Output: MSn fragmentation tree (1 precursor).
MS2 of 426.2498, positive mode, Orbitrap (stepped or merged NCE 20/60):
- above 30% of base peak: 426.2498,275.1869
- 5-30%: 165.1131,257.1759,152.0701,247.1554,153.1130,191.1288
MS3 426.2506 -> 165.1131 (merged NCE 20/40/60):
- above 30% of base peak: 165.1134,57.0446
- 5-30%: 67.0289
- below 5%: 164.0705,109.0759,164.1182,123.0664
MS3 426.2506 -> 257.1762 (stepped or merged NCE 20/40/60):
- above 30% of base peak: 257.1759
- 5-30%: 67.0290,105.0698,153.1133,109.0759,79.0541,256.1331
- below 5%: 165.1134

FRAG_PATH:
C23H32N5O3+ -(C15H19NO3)-> C8H13N4+
C23H32N5O3+ -(C8H11NO3)-> C15H21N4+
Question: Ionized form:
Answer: [M+H]+
Question: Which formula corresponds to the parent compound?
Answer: C23H31N5O3
Question: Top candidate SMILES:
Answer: CCCNc1cc(N2CCC(CCC(=O)Nc3ccc4c(c3)OCCO4)CC2)ncn1
Question: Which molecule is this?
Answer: N-(2,3-dihydro-1,4-benzodioxin-6-yl)-3-{1-[6-(propylamino)pyrimidin-4-yl]piperidin-4-yl}propanamide
